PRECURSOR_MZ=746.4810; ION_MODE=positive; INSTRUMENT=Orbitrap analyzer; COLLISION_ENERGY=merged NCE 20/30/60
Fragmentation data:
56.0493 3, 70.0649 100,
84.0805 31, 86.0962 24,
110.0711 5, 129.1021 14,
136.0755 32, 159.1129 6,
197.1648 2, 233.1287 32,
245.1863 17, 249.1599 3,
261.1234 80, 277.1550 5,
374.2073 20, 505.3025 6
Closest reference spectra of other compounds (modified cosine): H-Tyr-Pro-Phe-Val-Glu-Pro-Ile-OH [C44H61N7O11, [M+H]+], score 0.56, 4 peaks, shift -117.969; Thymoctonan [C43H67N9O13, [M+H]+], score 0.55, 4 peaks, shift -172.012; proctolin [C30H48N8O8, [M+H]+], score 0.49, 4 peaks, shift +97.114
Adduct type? [M+H]+
Neutral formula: C38H63N7O8
Key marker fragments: 136.0755 = tyrosine immonium, 86.0962 = leucine/isoleucine immonium, 70.0649 = pyrrolinium (proline/pyrrolidine immonium)
Name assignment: Neuromedin N
What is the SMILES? CCC(C)C(NC(=O)C(Cc1ccc(O)cc1)NC(=O)C1CCCN1C(=O)C(NC(=O)C(N)CCCCN)C(C)CC)C(=O)NC(CC(C)C)C(=O)O
